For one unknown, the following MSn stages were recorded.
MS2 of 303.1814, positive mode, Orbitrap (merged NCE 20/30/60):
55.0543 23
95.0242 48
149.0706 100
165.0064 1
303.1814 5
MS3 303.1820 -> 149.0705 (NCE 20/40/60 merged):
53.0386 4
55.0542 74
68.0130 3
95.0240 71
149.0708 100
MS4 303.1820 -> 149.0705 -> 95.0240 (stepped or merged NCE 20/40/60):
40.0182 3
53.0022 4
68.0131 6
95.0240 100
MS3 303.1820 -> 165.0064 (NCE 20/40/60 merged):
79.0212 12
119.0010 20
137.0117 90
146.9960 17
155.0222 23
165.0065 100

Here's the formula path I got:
C16H23N4O2+ -(C8H14N2O)-> C8H9N2O+ -(C4H6)-> C4H3N2O+
adduct	[M+H]+
formula	C16H22N4O2
smiles	CN1CC2C(CCCN2C(=O)c2cnn(C3CCC3)c2)C1=O
